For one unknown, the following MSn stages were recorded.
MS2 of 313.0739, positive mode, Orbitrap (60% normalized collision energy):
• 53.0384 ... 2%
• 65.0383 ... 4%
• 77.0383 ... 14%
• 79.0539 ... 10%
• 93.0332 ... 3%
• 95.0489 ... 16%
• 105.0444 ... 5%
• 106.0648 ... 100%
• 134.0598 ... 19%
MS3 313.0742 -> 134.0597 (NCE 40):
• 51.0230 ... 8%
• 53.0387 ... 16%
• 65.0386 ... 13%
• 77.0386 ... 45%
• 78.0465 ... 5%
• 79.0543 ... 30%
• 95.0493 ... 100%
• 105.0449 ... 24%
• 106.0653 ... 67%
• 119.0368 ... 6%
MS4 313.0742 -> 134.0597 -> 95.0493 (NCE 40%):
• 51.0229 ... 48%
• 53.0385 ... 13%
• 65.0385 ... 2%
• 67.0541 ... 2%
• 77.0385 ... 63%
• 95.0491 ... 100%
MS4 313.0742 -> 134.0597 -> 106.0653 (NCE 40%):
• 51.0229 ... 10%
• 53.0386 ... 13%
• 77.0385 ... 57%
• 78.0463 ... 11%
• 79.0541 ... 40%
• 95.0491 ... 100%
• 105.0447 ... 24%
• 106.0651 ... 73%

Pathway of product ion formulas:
C17H14ClN2O2+ -(C9H6ClNO)-> C8H8NO+ -(C2HN)-> C6H7O+
C17H14ClN2O2+ -(C9H6ClNO)-> C8H8NO+ -(CO)-> C7H8N+
1. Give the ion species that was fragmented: [M+H]+
2. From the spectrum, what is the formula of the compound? C17H13ClN2O2
3. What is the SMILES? CN(C(=O)Oc1ccnc2cc(Cl)ccc12)c1ccccc1
4. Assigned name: 7-chloro-4-quinolinyl methyl(phenyl)carbamate
